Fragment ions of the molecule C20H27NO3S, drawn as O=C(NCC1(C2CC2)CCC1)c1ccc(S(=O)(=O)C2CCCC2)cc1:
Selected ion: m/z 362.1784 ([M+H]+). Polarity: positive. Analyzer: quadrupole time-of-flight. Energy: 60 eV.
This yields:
79.055 3 C6H7+
81.070 5 C6H9+
93.034 14 C6H5O+
104.026 15 C7H4O+
109.102 8 C8H13+
121.029 100
168.996 21 C7H5O3S+
186.023 3 C7H8NO3S+
Ion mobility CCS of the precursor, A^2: 196.5
